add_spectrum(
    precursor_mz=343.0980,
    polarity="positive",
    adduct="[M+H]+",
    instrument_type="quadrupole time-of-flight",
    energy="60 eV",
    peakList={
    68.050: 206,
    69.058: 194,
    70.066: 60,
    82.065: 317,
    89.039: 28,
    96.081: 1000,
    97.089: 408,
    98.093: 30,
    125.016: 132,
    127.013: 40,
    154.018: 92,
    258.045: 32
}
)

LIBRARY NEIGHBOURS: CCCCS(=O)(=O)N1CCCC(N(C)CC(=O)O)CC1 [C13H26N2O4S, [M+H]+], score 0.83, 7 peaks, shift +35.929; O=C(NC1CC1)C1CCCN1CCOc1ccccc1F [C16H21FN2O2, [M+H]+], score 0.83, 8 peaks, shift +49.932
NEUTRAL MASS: 342.0902
FORMULA: C16H20Cl2N2O2
DIAGNOSTIC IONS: 125.016 = chlorobenzyl; 70.066 = pyrrolinium (proline/pyrrolidine immonium)
SMILES: O=C(NC1CC1)C1CCCN1CCOc1cc(Cl)ccc1Cl
